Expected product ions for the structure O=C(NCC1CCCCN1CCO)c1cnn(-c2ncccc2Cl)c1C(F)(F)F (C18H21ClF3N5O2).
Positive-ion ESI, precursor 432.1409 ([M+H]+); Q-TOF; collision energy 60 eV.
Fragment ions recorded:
274.000 100
111.995 49
253.994 41
179.002 29
142.123 26
81.070 20
128.108 18
79.054 17
